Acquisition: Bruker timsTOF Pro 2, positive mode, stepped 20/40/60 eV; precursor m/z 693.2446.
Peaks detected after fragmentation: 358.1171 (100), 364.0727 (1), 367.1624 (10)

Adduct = [2M+Na]+
Formula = C19H17N3O3
